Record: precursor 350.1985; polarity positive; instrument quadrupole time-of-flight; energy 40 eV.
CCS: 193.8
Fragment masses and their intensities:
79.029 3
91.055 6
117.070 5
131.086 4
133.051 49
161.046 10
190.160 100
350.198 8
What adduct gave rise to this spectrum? [M+H]+
Deduce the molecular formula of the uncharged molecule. C20H23N5O
Can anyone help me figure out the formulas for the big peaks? 190.160 C13H20N+; 161.046 C7H5N4O+; 133.051 C6H5N4+
Report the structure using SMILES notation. O=C(Cc1nc2ncccn2n1)N1CCC(CCc2ccccc2)CC1
